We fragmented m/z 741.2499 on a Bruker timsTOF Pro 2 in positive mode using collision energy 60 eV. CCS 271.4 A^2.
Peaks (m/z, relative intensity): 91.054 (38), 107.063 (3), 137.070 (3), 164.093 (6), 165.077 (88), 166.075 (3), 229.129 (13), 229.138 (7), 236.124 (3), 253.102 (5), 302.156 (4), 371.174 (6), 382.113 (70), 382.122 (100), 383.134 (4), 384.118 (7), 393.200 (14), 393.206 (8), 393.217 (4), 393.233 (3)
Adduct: [2M+Na]+
Formula: C18H21N3O3S
Fragments: 91.054 C7H7+
Name: 2-ethyl-N-[4-methyl-3-(morpholine-4-carbonyl)phenyl]-1,3-thiazole-5-carboxamide
Smiles: CCc1ncc(C(=O)Nc2ccc(C)c(C(=O)N3CCOCC3)c2)s1
